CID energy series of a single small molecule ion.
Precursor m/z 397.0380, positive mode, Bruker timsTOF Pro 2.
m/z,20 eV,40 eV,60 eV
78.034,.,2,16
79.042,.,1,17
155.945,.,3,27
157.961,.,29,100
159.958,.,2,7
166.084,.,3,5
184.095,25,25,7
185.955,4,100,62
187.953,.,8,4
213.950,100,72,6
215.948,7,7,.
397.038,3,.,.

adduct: [M+H]+
fragments: 213.950 C7H5BrNO2+; 185.955 C6H5BrNO+; 184.095 C7H13F3NO+; 155.945 C5H3BrN+; 79.042 C5H5N+
formula: C14H16BrF3N2O3
smiles: O=C(Cn1cc(Br)ccc1=O)N1CCCC(O)(C(F)(F)F)CC1
